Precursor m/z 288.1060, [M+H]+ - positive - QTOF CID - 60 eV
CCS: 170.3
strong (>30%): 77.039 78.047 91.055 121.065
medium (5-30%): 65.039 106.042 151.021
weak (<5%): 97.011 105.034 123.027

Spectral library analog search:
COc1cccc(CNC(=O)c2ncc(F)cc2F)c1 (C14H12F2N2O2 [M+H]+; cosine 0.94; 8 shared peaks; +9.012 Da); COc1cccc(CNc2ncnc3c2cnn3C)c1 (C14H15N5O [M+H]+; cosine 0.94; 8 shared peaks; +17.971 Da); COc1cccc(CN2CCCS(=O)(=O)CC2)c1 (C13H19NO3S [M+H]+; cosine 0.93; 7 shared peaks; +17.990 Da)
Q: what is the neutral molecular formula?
C16H17NO2S
Name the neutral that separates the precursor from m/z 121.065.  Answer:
C8H9NOS
Canonical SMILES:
COc1cccc(CNC(=O)c2cc3c(s2)CCC3)c1
